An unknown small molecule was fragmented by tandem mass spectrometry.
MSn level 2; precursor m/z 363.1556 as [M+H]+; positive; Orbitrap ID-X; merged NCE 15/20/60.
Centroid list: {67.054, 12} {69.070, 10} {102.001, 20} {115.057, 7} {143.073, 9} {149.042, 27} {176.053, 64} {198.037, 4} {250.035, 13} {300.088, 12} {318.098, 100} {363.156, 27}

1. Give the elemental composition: C19H26N2OS2
2. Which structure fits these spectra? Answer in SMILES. c1cccc2c(C(CNC(=O)CSC3CCCC3)N(C)C)csc12
